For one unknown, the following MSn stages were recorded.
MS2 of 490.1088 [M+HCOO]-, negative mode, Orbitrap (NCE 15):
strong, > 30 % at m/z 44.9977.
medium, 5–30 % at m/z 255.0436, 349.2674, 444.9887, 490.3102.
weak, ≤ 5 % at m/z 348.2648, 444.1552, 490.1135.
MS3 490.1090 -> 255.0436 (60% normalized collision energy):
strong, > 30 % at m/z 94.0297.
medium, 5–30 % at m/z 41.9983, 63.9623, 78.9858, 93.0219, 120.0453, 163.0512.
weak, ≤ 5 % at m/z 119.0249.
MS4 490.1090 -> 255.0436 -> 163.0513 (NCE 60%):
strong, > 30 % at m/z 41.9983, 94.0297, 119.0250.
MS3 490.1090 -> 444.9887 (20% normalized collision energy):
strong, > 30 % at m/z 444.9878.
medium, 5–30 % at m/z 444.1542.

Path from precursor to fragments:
C22H21FN3O7S- -(C12H10FNO3)-> C10H11N2O4S- -(C2H4O2S)-> C8H7N2O2-
Molecular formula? C21H20FN3O5S
Structural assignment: Cc1onc(-c2ccc(F)cc2)c1COc1ccc(C(=O)N2CCS(=O)(=O)CC2)cn1
Q: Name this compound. Basmisanil
